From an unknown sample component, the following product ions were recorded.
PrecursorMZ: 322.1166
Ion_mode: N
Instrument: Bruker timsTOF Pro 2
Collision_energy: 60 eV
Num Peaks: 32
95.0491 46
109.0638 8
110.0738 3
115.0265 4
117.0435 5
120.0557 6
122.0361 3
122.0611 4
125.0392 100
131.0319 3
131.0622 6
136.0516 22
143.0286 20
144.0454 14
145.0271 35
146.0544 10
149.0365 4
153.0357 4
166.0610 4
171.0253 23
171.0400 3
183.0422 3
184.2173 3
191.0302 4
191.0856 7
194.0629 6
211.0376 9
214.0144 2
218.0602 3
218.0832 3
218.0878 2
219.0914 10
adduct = [M-H]-
neutral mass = 323.1245
precursor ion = C16H15F3N3O-
fragments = 171.0253 C11H4FO-, 145.0271 C7H4F3-, 125.0392 C10H5-
formula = C16H16F3N3O
smiles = Cc1n[nH]c(C)c1NC(=O)C1CC1c1ccccc1C(F)(F)F
